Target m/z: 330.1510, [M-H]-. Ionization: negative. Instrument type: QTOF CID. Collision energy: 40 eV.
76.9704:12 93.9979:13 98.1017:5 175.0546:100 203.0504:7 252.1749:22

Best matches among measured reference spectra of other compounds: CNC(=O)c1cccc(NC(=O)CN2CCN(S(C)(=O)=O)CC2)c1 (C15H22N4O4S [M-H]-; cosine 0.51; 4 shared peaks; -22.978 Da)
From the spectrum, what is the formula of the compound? C14H25N3O4S
DBE: 4
What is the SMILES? CC1CCN(C(=O)C(=O)NCC2CCN(S(C)(=O)=O)C2)CC1
